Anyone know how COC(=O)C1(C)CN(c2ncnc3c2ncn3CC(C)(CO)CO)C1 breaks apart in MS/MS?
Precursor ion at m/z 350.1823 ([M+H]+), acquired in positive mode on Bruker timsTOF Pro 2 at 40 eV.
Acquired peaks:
30-100%: 148.0629, 248.1151, 350.1833
5-30%: 188.0940, 216.0889, 232.1205, 250.1310, 290.1618
